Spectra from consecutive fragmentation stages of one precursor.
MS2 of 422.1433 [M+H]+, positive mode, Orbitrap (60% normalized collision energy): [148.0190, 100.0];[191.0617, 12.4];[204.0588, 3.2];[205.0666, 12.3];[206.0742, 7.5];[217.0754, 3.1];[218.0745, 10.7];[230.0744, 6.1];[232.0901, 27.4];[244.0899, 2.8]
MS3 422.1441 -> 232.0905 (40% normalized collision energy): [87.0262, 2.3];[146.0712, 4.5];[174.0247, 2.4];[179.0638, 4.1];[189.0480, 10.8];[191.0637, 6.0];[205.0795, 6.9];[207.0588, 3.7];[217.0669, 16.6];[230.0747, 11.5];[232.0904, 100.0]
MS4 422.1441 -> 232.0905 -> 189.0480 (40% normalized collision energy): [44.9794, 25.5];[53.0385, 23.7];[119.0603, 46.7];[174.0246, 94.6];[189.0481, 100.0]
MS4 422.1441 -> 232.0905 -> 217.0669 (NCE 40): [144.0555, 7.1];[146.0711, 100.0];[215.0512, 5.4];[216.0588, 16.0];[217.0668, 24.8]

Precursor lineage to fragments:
C22H21FN5OS+ -(C10H7FN2O)-> C12H14N3S+ -(C2H5N)-> C10H9N2S+
C22H21FN5OS+ -(C10H7FN2O)-> C12H14N3S+ -(CH3)-> C11H11N3S+
Formula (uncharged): C22H20FN5OS. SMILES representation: CCc1csc(-c2ccc(N3CCN(C(=O)c4ccc(C#N)cc4F)CC3)nc2)n1. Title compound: 4-({4-[5-(4-ETHYL-1,3-THIAZOL-2-YL)-2-PYRIDYL]PIPERAZINO}CARBONYL)-3-FLUOROBENZONITRILE.
